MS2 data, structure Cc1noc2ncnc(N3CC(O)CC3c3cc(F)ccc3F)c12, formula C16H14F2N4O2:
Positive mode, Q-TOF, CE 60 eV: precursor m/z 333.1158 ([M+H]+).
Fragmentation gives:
Mass	I(rel)	label
107.025	62
127.036	54	C7H5F2+
133.048	67
149.046	100	C6H5N4O+
151.036	51	C9H5F2+
164.044	83
202.047	56
203.055	48
Ion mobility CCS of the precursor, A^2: 171.9
